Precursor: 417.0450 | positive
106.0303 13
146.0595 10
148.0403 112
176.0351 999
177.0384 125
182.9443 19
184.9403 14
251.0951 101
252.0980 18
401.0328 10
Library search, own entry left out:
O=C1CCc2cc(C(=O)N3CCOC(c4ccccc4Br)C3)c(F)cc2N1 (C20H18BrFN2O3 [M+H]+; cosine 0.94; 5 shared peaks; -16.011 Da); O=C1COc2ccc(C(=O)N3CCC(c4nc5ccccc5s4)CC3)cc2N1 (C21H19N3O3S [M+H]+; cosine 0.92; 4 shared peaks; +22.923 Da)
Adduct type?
[M+H]+
Assigned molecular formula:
C19H17BrN2O4
Which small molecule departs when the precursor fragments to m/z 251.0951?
C3H5BrNO2
DBE:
12
Compound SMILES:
O=C1COc2ccc(C(=O)N3CCOC(c4ccc(Br)cc4)C3)cc2N1
Instrument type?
Bruker timsTOF Pro 2
CE:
40 eV
CCS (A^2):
191.8
